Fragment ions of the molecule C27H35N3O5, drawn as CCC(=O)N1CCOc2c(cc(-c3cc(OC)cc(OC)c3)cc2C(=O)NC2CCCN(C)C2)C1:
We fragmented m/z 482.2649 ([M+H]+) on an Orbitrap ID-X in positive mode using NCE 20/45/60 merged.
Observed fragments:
m/z (Th), height, Ion
482.2647, 30, C27H36N3O5+
368.1488, 12, C21H22NO5+
312.1231, 17, C18H18NO4+
287.0914, 100, 
269.0809, 29, C16H13O4+
241.0860, 12, C15H13O3+
98.0962, 98, C6H12N+
70.0650, 16, C4H8N+
